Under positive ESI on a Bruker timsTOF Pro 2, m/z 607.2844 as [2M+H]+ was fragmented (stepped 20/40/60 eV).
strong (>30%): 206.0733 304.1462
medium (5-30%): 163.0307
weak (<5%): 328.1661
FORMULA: C16H18FN3O2
RDBE: 9
SMILES: CC1(C2CC2)COCCN1C(=O)c1ccc2[nH]cnc2c1F
